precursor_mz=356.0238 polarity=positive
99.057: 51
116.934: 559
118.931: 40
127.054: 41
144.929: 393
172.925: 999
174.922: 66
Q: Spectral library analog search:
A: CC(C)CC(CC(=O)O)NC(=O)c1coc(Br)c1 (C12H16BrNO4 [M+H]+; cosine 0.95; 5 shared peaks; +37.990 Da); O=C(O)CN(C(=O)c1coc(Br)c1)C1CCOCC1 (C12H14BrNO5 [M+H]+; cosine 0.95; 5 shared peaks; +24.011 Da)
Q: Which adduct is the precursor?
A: [M+H]+
Q: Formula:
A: C13H14BrN3O4
Q: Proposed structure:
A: Brc1cc(C(=O)N2CC(C)OC(c3nnc(C)o3)C2)co1
Q: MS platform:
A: Bruker timsTOF Pro 2
Q: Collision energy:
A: 60 eV
Q: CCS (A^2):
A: 169.8
